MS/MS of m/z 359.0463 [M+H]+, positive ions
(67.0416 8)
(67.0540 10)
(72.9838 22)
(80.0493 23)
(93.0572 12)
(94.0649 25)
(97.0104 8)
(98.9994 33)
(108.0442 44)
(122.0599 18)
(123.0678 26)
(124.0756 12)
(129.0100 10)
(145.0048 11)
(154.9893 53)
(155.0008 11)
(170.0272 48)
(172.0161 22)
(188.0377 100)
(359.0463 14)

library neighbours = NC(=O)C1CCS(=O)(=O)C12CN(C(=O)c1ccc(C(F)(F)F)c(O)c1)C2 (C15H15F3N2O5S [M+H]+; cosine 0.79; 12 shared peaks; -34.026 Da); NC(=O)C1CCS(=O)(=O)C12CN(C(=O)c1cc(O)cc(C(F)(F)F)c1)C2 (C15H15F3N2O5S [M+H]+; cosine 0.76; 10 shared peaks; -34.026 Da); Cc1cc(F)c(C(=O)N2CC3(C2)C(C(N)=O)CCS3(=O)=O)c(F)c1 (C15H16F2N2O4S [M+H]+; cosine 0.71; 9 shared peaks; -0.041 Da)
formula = C14H15ClN2O5S
precursor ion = C14H16ClN2O5S+
groups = amide; sulfone; phenol; benzene ring; aryl chloride
smiles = NC(=O)C1CCS(=O)(=O)C12CN(C(=O)c1ccc(Cl)c(O)c1)C2
instrument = Orbitrap ID-X, MSn scans merged into one pseudo-MS2
collision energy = NCE 15/20/40/60 merged
